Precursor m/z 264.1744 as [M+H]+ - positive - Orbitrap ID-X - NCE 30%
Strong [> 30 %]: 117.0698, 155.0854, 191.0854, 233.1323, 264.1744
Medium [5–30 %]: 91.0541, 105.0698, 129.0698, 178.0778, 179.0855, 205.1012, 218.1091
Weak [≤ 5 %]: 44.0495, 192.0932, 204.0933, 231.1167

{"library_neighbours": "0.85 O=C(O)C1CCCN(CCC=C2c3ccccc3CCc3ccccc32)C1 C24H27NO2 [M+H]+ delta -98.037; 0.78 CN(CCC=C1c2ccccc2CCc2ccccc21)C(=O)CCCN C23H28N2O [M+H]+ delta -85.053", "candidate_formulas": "C9H19F2N7 (+0.5 ppm), C19H21N (-1.0 ppm), C11H25N3O2S (+1.4 ppm)", "formula": "C19H21N", "fragments": "233.1323 C18H17+, 205.1012 C16H13+, 191.0854 C15H11+, 178.0778 C14H10+, 155.0854 C12H11+, 117.0698 C9H9+, 105.0698 C8H9+, 91.0541 C7H7+", "diagnostic_ions": "91.0541 = benzyl/tropylium", "class": "Benzenoids / Dibenzocycloheptenes", "groups": "secondary amine; benzene ring", "name": "protriptyline", "smiles": "c1cccc2c1C=Cc1ccccc1C2CCCNC"}
